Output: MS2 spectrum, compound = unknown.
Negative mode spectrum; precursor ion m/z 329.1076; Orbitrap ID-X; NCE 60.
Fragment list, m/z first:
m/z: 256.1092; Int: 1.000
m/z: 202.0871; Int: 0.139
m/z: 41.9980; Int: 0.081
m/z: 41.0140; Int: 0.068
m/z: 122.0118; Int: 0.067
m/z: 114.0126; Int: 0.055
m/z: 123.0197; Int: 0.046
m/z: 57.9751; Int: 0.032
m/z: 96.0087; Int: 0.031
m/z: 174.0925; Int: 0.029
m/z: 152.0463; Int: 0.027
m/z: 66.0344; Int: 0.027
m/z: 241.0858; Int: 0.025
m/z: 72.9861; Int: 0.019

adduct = [M-H]-
formula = C16H18N4O2S
smiles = Cc1nnc(NC(=O)C2CC(=O)N(C(C)c3ccccc3)C2)s1
name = N-(5-methyl-1,3,4-thiadiazol-2-yl)-5-oxo-1-(1-phenylethyl)pyrrolidine-3-carboxamide
